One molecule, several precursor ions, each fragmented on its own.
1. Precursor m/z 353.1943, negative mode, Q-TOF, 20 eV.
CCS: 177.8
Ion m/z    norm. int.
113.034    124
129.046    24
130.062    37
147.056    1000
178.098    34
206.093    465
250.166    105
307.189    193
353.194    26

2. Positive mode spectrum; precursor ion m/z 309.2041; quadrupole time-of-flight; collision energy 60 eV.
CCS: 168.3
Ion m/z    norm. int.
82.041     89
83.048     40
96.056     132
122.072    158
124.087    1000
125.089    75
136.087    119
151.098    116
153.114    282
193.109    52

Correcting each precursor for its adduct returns 308.1961 from 353.1943 as [M+HCOO]-; 308.1968 from 309.2041 as [M+H]+.
1. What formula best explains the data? C14H24N6O2
2. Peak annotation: from the [M+H]+ precursor, 153.114 C7H13N4+, 136.087 C7H10N3+, 124.087 C6H10N3+, 122.072 C6H8N3+, 96.056 C4H6N3+
3. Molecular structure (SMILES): CNC(=O)NCC(=O)N1CCCC(c2nncn2C(C)C)C1
